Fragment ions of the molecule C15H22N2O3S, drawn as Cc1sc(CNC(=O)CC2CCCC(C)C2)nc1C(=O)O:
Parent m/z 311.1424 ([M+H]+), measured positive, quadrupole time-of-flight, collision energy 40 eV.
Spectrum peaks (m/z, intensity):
67.055 3
69.070 52
82.996 3
93.070 7
95.086 22
97.102 5
110.007 11
111.118 27
126.002 42
138.002 96
140.017 14
155.028 100
156.012 85
157.042 3
158.008 7
173.038 11
Ion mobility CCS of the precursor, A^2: 176.3
